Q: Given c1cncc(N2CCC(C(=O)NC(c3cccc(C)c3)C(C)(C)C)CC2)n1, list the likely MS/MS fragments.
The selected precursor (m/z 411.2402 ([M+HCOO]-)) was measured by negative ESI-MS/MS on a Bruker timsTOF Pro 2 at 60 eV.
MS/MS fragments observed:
mz:270.1866; rel_int:42
mz:162.1056; rel_int:124
mz:94.0409; rel_int:1000
mz:94.0373; rel_int:185
